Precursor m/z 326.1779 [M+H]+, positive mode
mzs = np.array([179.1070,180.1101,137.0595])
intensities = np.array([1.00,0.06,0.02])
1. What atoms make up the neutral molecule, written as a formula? C17H27NO3S
2. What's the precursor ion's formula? C17H28NO3S+
3. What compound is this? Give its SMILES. CCCOc1cc(CN2CCS(=O)C(C)C2C)ccc1OC
4. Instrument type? Bruker timsTOF Pro 2
5. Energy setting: 20 eV
6. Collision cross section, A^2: 182.1
